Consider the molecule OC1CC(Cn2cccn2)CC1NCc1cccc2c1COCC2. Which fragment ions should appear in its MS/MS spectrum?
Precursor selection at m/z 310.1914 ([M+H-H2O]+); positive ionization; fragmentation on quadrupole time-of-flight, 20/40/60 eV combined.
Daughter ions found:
30-100%: 310.191 [C19H24N3O+]. 5-30%: 147.082 [C10H11O+], 79.054 [C6H7+], 91.055 [C7H7+], 69.045 [C3H5N2+], 117.071 [C9H9+], 119.086 [C9H11+], 242.155 [C16H20NO+], 77.038 [C6H5+]. 0-5%: 104.063 [C8H8+], 105.070 [C8H9+].
